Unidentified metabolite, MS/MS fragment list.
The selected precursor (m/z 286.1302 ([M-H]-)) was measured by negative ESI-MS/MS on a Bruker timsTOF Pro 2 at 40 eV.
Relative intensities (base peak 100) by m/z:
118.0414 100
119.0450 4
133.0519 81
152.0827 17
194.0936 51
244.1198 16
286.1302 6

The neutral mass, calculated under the [M-H]- assumption, is 286.1302 + 1.0073 = 287.1375 Da.
formula_candidates=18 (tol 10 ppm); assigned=C14H17N5O2; error=-2.6 ppm; rdbe=9
Key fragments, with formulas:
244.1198 C12H14N5O-, loss of ketene (C2H2O)
133.0519 C6H5N4-, loss of C8H11NO2
118.0414 C6H4N3-, loss of C8H12N2O2
The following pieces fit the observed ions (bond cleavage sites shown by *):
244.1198 *N1CCC(C(=O)Nc2nnc3ccccn23)CC1
133.0519 *Nc1nnc2ccccn12
118.0414 *c1nnc2ccccn12
Taken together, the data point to 1-acetyl-N-{[1,2,4]triazolo[4,3-a]pyridin-3-yl}piperidine-4-carboxamide (C14H17N5O2; n1nc(NC(=O)C2CCN(C(C)=O)CC2)n2ccccc12).
